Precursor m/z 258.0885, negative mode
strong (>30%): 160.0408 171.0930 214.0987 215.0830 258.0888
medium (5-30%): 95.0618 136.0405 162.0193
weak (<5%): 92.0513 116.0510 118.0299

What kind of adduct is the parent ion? [M-H]-. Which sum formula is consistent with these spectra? C13H13N3O3. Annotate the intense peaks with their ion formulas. 214.0987 C12H12N3O-, 162.0193 C8H4NO3-, 136.0405 C7H6NO2-, 118.0299 C7H4NO-, 95.0618 C5H7N2-. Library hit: 4-(5-ethyl-1H-pyrazole-3-amido)benzoic acid. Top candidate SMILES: CCc1cc(C(=O)Nc2ccc(C(=O)O)cc2)n[nH]1. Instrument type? Bruker timsTOF Pro 2. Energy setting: 20 eV. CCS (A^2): 160.6.
